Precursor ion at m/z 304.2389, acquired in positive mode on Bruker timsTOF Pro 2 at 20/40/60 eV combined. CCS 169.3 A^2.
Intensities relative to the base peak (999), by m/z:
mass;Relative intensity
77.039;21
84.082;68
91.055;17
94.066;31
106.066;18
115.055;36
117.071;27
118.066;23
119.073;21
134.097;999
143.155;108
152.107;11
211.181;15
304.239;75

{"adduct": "[M+H]+", "formula": "C18H29N3O", "smiles": "CC(C)NC1CCCN(C(=O)C(C)(C)Nc2ccccc2)C1"}
